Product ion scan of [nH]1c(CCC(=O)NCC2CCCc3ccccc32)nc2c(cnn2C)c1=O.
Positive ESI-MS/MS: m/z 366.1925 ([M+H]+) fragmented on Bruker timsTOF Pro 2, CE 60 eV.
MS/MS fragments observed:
91.0548(10)(C7H7+) 117.0704(16)(C9H9+) 124.0510(68) 136.0511(12) 145.1014(15)(C11H13+)
159.0671(33)(C8H7N4+) 177.0775(100)(C8H9N4O+) 205.0726(13)(C9H9N4O2+)
